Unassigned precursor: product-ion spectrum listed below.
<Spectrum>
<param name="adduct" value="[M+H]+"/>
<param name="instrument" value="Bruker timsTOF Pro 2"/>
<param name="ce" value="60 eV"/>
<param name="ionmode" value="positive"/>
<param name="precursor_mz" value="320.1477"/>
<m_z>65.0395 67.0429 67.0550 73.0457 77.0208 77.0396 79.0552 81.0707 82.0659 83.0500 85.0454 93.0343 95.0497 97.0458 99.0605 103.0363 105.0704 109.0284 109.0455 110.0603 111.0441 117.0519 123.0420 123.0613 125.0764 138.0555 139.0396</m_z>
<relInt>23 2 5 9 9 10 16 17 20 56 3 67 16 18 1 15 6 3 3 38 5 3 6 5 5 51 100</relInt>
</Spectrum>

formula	C15H20F3NO3
smiles	Cc1cc(CO)oc1C(=O)NC1CCCCC1CC(F)(F)F
